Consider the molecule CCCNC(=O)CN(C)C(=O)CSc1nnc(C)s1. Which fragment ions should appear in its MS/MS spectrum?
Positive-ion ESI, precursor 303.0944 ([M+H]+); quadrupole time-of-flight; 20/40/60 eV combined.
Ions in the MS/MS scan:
129.103,7 = C6H13N2O+ / 131.119,10 = C6H15N2O+ / 172.984,100 = C5H5N2OS2+
